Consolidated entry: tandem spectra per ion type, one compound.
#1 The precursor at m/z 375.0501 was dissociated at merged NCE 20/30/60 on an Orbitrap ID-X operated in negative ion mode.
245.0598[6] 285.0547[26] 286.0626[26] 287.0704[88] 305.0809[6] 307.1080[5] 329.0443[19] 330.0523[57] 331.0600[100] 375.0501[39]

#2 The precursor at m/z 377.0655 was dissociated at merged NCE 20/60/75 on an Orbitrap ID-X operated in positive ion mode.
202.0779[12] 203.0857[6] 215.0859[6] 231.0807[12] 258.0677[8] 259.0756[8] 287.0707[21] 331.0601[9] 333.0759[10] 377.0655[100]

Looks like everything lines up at 376.0574 from 375.0501 as [M-H]-; 376.0582 from 377.0655 as [M+H]+ neutral.
- Top-ranked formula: C21H12O7
- Peak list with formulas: from the [M+H]+ precursor, 333.0759 C20H13O5+; 331.0601 C20H11O5+; 287.0707 C19H11O3+; 259.0756 C18H11O2+; 258.0677 C18H10O2+
- Which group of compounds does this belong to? Benzopyrans / 1-benzopyrans
- Annotation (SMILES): O=C(O)c1ccc2c(c1)C1(OC2=O)c2ccc(O)cc2Oc2cc(O)ccc21
- Name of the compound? 6-Carboxyfluorescein
